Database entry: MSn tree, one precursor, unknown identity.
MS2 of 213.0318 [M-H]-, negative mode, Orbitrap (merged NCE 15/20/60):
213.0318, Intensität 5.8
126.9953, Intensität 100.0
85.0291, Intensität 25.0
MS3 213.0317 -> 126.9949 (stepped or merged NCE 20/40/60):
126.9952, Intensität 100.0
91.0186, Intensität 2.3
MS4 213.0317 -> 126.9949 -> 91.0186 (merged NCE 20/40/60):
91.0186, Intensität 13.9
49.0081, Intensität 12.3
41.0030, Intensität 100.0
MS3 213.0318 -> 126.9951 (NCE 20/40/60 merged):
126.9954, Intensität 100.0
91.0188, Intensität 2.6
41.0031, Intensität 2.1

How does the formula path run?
C10H10ClO3- -(C4H6O2)-> C6H4ClO- -(ClH)-> C6H3O-
1. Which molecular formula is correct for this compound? C10H11ClO3
2. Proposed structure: CC(C)(Oc1ccc(Cl)cc1)C(=O)O
3. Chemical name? clofibric acid
